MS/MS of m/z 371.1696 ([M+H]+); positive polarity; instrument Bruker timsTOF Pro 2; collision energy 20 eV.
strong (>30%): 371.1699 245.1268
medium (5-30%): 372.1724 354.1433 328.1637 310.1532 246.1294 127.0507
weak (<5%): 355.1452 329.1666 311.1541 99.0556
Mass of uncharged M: 370.1617. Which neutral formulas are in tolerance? C17H21F3N4O2 (+1.8 ppm), C19H30O3S2 (-3.5 ppm), C19H28ClFN2S (-6.1 ppm), C12H24F2N6O3S (+6.6 ppm), C13H17F3N10 (+9.0 ppm); 79 CHNOPSFCl formulas within 10 ppm. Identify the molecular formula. C17H21F3N4O2. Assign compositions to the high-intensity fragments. 354.1433 C17H19F3N3O2+; 328.1637 C16H21F3N3O+; 310.1532 C16H19F3N3+; 245.1268 C12H16F3N2+; 127.0507 C5H7N2O2+. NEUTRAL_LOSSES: H3N (ammonia) to 354.1433, CHNO (isocyanic acid) to 328.1637. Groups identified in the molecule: amide; tertiary amine; urea; benzene ring; piperazine; trifluoromethyl. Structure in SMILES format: C(F)(F)(F)c1cccc(CN2CCN(C(=O)C3(NC(N)=O)CC3)CC2)c1.
